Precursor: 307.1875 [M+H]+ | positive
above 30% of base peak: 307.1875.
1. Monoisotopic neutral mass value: 306.1804
2. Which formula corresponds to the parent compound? C14H22N6O2
3. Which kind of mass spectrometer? Orbitrap ID-X
4. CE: 20% (normalized)
